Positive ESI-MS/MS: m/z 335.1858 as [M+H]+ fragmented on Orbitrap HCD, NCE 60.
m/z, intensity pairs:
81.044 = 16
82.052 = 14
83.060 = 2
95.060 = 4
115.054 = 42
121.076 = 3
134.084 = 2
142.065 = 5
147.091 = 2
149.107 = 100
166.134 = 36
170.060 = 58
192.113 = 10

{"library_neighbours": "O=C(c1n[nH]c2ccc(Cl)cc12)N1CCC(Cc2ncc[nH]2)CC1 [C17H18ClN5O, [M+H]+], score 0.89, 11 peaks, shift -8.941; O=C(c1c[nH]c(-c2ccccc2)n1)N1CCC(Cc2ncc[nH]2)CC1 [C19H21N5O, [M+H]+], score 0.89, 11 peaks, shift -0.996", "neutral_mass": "334.1794", "formula": "C20H22N4O", "fragments": "192.113 C10H14N3O+; 170.060 C11H8NO+; 166.134 C9H16N3+; 149.107 C9H13N2+; 142.065 C10H8N+; 95.060 C5H7N2+; 82.052 C4H6N2+; 81.044 C4H5N2+", "smiles": "O=C(c1ccc(-c2ccccc2)[nH]1)N1CCC(Cc2ncc[nH]2)CC1"}
